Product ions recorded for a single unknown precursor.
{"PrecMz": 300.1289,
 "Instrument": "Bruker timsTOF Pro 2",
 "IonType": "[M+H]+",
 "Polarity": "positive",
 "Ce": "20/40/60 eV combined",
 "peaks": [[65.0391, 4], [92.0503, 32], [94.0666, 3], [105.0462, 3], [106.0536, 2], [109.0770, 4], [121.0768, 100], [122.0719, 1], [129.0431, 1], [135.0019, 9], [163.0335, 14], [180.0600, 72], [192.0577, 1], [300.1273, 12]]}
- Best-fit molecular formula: C15H17N5S
- What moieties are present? pyridine; thiophene; pyrimidine
- Write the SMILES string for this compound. CCc1nc(NCc2ncccc2NC)c2ccsc2n1
